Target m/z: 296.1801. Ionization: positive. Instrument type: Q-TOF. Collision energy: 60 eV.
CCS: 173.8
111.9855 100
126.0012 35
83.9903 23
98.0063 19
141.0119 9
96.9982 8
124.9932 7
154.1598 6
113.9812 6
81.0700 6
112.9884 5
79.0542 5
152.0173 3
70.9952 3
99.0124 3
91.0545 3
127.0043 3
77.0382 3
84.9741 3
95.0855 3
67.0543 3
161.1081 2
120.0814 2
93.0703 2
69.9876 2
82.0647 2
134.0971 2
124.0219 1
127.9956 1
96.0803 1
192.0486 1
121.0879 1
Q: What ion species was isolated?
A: [M+H]+
Q: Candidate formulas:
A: C12H26FN3O2S (-0.5 ppm), C20H22FN (-2.7 ppm), C14H30ClNOS (-2.8 ppm), C15H25N3OS (+3.4 ppm), C17H23F2NO (-6.6 ppm); 16 CHNOPSFCl formulas within 10 ppm
Q: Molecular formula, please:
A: C15H25N3OS
Q: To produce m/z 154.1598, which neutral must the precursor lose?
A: C5H6N2OS
Q: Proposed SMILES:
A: CC(C)CCC1CCCCN1C(=O)c1csc(CN)n1
